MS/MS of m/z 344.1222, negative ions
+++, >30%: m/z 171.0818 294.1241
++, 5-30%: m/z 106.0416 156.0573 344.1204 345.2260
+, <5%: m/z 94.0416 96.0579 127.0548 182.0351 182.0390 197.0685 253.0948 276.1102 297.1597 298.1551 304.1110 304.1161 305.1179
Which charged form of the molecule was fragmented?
[M-H]-
Formula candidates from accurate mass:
C18H17F2N3O2 (+1.7 ppm), C12H19N5O7 (+3.0 ppm), C18H20FN3OS (-4.7 ppm), C11H14F3N9O (+6.2 ppm); 66 CHNOPSFCl formulas within 10 ppm
Formula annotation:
C18H17F2N3O2
Formula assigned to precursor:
C18H16F2N3O2-
Which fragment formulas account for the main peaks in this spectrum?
294.1241 C17H16N3O2-; 171.0818 C12H11O-; 106.0416 C5H4N3-
Suggested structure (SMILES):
COc1ccc2cccc(CC(=O)NCc3nccn3C(F)F)c2c1
MS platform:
Bruker timsTOF Pro 2
Energy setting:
20 eV
Collision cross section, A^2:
185.8
